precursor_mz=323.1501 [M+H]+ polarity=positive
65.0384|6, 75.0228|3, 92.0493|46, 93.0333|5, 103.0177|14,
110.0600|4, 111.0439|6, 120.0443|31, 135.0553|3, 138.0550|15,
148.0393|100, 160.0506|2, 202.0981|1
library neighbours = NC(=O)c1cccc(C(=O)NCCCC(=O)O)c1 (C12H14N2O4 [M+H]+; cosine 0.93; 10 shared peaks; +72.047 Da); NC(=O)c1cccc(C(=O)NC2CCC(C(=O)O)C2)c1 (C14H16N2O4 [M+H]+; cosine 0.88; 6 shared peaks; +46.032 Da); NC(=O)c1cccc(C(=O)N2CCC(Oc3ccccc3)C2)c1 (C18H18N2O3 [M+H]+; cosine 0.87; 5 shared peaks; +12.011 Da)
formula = C18H18N4O2
precursor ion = C18H19N4O2+
fragments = 148.0393 C8H6NO2+, 120.0443 C7H6NO+, 103.0177 C7H3O+, 92.0493 C6H6N+, 75.0228 C6H3+
rdbe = 12
smiles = CCCn1c(NC(=O)c2cccc(C(N)=O)c2)nc2ccccc21
name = Takinib
instrument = Orbitrap ID-X
collision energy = NCE 60
